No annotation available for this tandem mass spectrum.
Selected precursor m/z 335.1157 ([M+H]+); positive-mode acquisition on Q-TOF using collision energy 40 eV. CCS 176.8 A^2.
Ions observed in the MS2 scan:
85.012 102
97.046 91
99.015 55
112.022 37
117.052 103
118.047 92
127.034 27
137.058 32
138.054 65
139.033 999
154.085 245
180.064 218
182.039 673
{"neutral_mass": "334.1075", "formula": "C13H17F3N4OS", "groups": "urea; piperidine; trifluoromethyl", "smiles": "O=C(NCc1nnc(C2CC2)s1)N1CCC(C(F)(F)F)CC1"}
